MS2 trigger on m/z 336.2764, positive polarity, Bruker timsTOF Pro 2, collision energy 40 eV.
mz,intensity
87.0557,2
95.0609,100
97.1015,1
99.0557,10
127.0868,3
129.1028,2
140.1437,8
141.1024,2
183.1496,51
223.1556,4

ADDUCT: [M+H]+
NEUTRAL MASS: 335.2685
FORMULA: C18H33N5O
GROUPS: tertiary amine; urea; piperidine; pyrazole
NAME: 1-[2-(3,5-dimethylpiperidin-1-yl)ethyl]-3-[(1-methyl-1H-pyrazol-4-yl)methyl]-3-propylurea
SMILES: CCCN(Cc1cnn(C)c1)C(=O)NCCN1CC(C)CC(C)C1
